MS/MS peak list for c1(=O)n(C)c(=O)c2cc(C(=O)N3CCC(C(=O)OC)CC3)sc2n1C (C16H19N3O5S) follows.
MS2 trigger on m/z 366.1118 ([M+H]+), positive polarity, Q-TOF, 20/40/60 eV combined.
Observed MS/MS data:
66.034 | 5 C4H4N+
110.006 | 15
138.001 | 27
165.996 | 43 C7H4NO2S+
167.992 | 2
223.018 | 100 C9H7N2O3S+
225.015 | 7
366.112 | 15 C16H20N3O5S+
CCS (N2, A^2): 186.3
